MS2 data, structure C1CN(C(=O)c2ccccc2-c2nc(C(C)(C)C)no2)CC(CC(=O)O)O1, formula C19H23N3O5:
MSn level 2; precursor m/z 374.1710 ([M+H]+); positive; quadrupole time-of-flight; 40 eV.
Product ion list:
major [> 30 %]: [173.0351]
moderate [5–30 %]: [130.0290, 174.0549, 147.0447]
minor [≤ 5 %]: [200.0717, 86.0609]
Ion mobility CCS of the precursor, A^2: 184.6
